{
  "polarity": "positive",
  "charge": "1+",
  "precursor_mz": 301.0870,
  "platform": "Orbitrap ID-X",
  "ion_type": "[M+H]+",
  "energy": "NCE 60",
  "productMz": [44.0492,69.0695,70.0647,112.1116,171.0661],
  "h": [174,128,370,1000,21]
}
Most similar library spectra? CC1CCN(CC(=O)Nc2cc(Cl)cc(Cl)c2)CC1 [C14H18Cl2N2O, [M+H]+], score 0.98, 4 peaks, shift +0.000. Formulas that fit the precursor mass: C17H13FO4 (-0.2 ppm), C11H21ClO5S (-0.3 ppm), C14H18Cl2N2O (+0.3 ppm), C14H14F2O5 (-4.0 ppm); 30 CHNOPSFCl formulas within 5 ppm. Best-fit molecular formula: C14H18Cl2N2O. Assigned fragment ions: 112.1116 C7H14N+, 70.0647 C4H8N+, 69.0695 C5H9+, 44.0492 C2H6N+. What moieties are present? amide, tertiary amine, benzene ring, piperidine, aryl chloride. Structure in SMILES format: CC1CCN(CC(=O)Nc2cc(Cl)ccc2Cl)CC1. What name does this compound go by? N-(2,5-dichlorophenyl)-2-(4-methylpiperidin-1-yl)acetamide.
